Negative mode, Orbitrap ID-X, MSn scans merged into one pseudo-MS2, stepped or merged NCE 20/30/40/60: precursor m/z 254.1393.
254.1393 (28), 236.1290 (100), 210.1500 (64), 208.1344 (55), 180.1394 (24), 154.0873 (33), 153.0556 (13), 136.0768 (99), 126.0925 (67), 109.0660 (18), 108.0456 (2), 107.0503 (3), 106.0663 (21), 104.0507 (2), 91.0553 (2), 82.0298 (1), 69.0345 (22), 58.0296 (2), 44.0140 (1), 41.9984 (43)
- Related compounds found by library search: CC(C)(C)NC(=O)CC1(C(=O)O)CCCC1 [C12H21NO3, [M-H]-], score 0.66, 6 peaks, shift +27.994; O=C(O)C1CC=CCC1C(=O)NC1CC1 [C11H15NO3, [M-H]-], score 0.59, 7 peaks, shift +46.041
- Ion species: [M-H]-
- Which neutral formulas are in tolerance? C11H23F2NOS (-1.0 ppm), C8H22ClN5O2 (+1.5 ppm), C13H21NO4 (-1.9 ppm), C7H22N5O3P (+2.2 ppm), C14H22FNS (+3.4 ppm)
- Deduce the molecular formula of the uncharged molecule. C13H21NO4
- Interpreted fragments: 236.1290 C13H18NO3-, 210.1500 C12H20NO2-, 208.1344 C12H18NO2-, 180.1394 C11H18NO-, 154.0873 C8H12NO2-, 136.0768 C8H10NO-, 126.0925 C7H12NO-, 41.9984 CNO-
- Which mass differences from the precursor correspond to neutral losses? H2O (water) to 236.1290, CO2 (carbon dioxide) to 210.1500, CH2O2 (formic acid (or H2O + CO)) to 208.1344
- Unsaturation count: 4
- Compound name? 3-({[1-(hydroxymethyl)cyclopropyl]methyl}carbamoyl)cyclohexane-1-carboxylic acid
- Annotation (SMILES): O=C(O)C1CCCC(C(=O)NCC2(CO)CC2)C1
